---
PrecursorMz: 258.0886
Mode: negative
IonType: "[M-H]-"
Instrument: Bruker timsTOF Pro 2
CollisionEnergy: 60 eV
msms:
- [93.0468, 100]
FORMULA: C13H13N3O3
SMILES: O=C(CCNC(=O)c1ccoc1)Nc1cccnc1
